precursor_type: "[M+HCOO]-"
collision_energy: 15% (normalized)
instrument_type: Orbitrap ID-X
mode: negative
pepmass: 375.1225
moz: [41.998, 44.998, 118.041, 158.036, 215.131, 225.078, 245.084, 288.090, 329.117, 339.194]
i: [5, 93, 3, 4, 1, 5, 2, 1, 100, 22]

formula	C15H15FN6O2
smiles	Cc1noc(C2CC(F)CN2C(=O)Cn2nnc3ccccc32)n1
